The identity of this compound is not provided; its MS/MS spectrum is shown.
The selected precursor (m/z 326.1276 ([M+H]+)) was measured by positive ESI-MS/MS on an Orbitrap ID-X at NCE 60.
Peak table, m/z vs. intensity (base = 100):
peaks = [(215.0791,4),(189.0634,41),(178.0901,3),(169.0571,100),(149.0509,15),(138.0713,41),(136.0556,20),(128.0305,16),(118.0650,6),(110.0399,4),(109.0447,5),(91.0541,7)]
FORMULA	C16H15F4N3
SMILES	Fc1ccc(N2CCN(c3ncccc3C(F)(F)F)CC2)cc1
